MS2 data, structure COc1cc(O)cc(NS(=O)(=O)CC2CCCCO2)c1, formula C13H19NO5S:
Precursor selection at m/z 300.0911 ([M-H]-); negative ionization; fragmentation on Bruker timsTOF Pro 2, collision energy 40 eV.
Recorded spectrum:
- big peaks (>30%): 137.048
- mid-size peaks (5-30%): 138.055 123.032 122.024 201.010 300.092
- small peaks (<5%): 106.030
